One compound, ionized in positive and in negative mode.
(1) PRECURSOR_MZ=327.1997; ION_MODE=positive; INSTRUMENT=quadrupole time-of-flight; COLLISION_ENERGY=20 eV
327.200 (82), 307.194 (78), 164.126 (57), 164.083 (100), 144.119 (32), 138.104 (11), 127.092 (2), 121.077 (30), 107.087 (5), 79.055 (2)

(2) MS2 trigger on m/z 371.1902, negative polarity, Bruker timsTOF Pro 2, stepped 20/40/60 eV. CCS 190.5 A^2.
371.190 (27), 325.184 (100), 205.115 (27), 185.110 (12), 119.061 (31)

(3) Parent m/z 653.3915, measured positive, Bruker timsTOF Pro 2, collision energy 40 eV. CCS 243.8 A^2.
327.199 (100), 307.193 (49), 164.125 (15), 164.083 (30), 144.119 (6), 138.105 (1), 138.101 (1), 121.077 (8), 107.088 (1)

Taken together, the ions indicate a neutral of 326.1924 from 327.1997 as [M+H]+, 326.1920 from 371.1902 as [M+HCOO]-, 326.1921 from 653.3915 as [2M+H]+.
1. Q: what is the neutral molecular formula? C16H24F2N4O
2. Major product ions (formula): from the [M+HCOO]- precursor, 325.184 C16H23F2N4O-, 205.115 C9H15F2N2O-, 185.110 C9H14FN2O-, 119.061 C7H7N2-
3. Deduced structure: O=C(NCCC1CCC(F)(F)CC1)NC1CCc2cn[nH]c2C1
